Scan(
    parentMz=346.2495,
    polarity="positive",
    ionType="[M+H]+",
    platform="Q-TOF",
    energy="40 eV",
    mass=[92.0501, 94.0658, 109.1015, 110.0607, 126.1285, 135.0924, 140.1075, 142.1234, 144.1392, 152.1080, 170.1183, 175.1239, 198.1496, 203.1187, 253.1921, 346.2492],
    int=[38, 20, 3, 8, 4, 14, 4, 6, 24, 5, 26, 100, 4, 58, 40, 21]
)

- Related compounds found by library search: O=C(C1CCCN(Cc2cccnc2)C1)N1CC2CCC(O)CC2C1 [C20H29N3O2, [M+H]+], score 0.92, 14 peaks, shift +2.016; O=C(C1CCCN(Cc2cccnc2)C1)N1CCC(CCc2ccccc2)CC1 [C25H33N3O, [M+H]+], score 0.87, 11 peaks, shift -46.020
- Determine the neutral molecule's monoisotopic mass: 345.2416
- Candidate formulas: C13H31N9S (-0.3 ppm), C20H31N3O2 (+1.7 ppm), C10H29F2N9O2 (+2.9 ppm), C17H35N3O2S (-8.0 ppm); 15 CHNOPSFCl formulas within 10 ppm
- Candidate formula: C20H31N3O2
- Please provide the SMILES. CC(CO)C1CCN(C(=O)C2CCCN(Cc3cccnc3)C2)CC1
- Substance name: 2-(1-{1-[(pyridin-3-yl)methyl]piperidine-3-carbonyl}piperidin-4-yl)propan-1-ol
